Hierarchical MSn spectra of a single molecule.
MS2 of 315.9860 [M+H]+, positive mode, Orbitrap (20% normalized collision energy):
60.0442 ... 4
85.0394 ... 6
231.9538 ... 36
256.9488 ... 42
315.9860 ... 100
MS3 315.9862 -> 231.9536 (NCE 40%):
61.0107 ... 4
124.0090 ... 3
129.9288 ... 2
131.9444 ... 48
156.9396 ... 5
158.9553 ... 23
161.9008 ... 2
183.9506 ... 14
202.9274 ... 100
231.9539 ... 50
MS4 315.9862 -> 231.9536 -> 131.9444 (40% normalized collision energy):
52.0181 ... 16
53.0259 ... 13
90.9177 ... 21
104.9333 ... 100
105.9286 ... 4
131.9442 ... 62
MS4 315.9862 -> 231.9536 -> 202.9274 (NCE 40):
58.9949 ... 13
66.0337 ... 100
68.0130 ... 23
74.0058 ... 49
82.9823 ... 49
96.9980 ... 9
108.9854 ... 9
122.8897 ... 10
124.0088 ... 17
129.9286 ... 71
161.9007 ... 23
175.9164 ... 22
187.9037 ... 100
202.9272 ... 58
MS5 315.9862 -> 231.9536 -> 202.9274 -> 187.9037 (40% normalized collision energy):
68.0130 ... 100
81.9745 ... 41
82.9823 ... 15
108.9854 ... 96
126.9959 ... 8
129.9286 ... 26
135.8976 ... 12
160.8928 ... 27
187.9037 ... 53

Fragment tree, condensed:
C9H11BrN5OS+ -(C3H4N2O)-> C6H7BrN3S+ -(CH3N)-> C5H4BrN2S+ -(CH3)-> C4HBrN2S+
Q: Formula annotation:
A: C9H10BrN5OS
Q: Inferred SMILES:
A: CSc1ncc(Br)c(NCc2nnc(C)o2)n1
Q: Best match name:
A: 5-bromo-N-[(5-methyl-1,3,4-oxadiazol-2-yl)methyl]-2-(methylsulfanyl)pyrimidin-4-amine
